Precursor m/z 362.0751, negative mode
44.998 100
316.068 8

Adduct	[M+HCOO]-
Formula	C13H19NO4S2
Rdbe	5
Smiles	Cc1cccc(CS(=O)(=O)N2CCC(S(C)(=O)=O)C2)c1
Instrument	Orbitrap ID-X
Collision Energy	NCE 15
